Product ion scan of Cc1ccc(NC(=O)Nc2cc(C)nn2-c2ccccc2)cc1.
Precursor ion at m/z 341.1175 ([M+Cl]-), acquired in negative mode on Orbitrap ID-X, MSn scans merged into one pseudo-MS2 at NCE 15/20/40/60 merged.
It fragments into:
172.088 100
106.066 31
305.140 30
65.014 10
92.051 4
